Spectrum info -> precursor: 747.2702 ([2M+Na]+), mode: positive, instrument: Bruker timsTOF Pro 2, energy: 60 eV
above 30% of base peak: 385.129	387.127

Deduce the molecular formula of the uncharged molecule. C19H23ClN2O3
